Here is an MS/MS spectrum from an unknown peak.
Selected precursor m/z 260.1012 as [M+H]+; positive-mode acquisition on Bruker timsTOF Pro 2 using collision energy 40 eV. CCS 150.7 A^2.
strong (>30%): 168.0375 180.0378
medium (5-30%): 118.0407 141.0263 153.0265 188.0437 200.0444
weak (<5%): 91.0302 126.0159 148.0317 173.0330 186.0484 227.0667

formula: C11H12F3N3O
name: 2-[(1-hydroxybutan-2-yl)amino]-6-(trifluoromethyl)pyridine-3-carbonitrile
smiles: CCC(CO)Nc1nc(C(F)(F)F)ccc1C#N
